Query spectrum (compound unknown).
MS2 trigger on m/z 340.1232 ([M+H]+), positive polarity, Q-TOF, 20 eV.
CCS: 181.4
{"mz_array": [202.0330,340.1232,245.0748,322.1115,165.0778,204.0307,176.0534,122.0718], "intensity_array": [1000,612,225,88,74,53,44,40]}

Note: [M+H]+ assumed; M = 340.1232 - 1.0073 = 339.1159 Da.
10 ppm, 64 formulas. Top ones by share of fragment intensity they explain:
C17H17N5OS +1.6 ppm, 100%
C15H22N3O2PS -3.3 ppm, 100%
C16H22ClN3OS -3.8 ppm, 100%
C13H17N5O6 -5.8 ppm, 97%
Coverage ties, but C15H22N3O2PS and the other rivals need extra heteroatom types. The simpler C17H17N5OS is right (+1.6 ppm; RDBE 12).
Reading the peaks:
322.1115 C17H16N5S+, loss of water (H2O)
245.0748 C13H13N2OS+, loss of C4H5N3
202.0330 C11H8NOS+, loss of C6H10N4
176.0534 C10H10NS+, loss of C7H8N4O
165.0778 C7H9N4O+, loss of C10H9NS
122.0718 C6H8N3+, loss of C11H10N2OS
Give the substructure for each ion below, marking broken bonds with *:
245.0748 *CCNC(=O)c1sc(C)nc1-c1ccccc1
202.0330 *C(=O)c1sc(C)nc1-c1ccccc1
176.0534 *c1sc(C)nc1-c1ccccc1
165.0778 *C(=O)NCCNc1ncccn1
The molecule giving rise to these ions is Cc1nc(-c2ccccc2)c(C(=O)NCCNc2ncccn2)s1 (C17H17N5OS).
